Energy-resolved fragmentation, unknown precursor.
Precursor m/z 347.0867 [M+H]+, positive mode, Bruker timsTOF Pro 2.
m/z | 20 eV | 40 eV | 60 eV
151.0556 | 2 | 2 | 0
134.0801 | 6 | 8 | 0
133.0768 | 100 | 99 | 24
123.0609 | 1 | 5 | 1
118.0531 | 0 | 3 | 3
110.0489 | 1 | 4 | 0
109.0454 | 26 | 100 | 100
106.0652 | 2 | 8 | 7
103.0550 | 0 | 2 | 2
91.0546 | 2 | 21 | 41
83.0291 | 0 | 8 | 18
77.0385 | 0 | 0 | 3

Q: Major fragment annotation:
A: 109.0454 C7H6F+, 91.0546 C7H7+
Q: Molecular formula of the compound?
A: C17H15FN2O3S
Q: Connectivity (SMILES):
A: Cc1ccc(-c2noc(CS(=O)(=O)Cc3cccc(F)c3)n2)cc1
Q: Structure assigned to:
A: 5-{[(3-fluorophenyl)methanesulfonyl]methyl}-3-(4-methylphenyl)-1,2,4-oxadiazole
